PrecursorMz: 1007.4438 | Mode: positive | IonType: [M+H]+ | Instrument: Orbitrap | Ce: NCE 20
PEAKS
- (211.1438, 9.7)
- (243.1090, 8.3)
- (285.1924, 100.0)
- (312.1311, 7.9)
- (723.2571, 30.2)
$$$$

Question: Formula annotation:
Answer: C43H66N12O12S2
Question: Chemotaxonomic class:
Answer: Amino acids, peptides, and analogues
Question: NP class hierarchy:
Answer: Amino acids and Peptides / Oligopeptides
Question: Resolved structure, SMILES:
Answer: CCC(C)C1NC(=O)C(Cc2ccc(O)cc2)NC(=O)C(N)CSSCC(C(=O)N2CCCC2C(=O)NC(CC(C)C)C(=O)NCC(N)=O)NC(=O)C(CC(N)=O)NC(=O)C(CCC(N)=O)NC1=O
Question: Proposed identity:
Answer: oxystin
Question: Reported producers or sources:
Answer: Oxystelma esculentum
